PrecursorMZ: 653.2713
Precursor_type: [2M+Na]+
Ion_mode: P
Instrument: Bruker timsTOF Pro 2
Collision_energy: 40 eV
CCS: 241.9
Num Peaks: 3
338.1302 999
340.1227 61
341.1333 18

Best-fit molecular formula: C17H21N3OS
Can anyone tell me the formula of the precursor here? C34H42N6NaO2S2+
Assign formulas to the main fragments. 338.1302 C17H21N3NaOS+
